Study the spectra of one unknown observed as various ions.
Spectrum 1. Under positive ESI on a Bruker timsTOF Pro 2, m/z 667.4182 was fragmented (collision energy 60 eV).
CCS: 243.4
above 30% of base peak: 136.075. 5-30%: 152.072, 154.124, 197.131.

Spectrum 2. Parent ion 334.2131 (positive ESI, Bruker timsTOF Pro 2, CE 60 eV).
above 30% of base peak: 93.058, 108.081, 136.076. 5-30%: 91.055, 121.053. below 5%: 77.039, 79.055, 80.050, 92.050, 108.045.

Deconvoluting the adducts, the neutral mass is 333.2055 from 667.4182 as [2M+H]+, 333.2058 from 334.2131 as [M+H]+.
FORMULA: C18H27N3O3
FRAGMENTS: from the [2M+H]+ precursor, 154.124 C9H16NO+, 152.072 C8H10NO2+, 136.075 C8H10NO+
SMILES: CCc1c(C(=O)N2CCC(C3CCC(C(N)=O)O3)CC2)ccn1C
NAME: (2R,5S)-5-[1-(2-ethyl-1-methyl-1H-pyrrole-3-carbonyl)piperidin-4-yl]oxolane-2-carboxamide
